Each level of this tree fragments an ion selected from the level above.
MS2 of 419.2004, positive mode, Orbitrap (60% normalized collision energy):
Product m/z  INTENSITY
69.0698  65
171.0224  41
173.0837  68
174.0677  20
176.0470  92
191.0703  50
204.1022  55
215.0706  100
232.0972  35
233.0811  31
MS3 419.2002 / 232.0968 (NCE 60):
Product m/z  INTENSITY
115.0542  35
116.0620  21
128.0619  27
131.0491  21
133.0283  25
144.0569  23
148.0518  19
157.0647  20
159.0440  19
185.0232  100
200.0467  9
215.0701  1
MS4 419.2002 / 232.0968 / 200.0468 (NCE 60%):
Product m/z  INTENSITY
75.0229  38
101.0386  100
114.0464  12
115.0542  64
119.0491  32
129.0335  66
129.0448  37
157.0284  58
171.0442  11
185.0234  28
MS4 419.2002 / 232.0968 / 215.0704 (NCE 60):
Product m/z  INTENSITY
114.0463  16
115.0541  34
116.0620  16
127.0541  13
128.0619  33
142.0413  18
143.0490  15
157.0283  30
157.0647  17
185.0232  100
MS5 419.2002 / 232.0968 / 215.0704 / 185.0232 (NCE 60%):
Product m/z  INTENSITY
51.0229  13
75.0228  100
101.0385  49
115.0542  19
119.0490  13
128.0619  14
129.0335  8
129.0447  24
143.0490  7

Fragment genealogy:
C22H31N2O4S+, minus C9H17NOS gives C13H14NO3+, minus CH6N gives C12H8O3+
C22H31N2O4S+, minus C9H17NOS gives C13H14NO3+, minus H3N gives C13H11O3+, minus C2H6 gives C11H5O3+
Question: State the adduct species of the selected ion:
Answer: [M+H]+
Question: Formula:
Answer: C22H30N2O4S
Question: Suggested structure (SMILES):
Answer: COc1ccc(OC)c(C2NC(=S)NC(C)=C2C(=O)OC2CCC(C)C(C)C2)c1
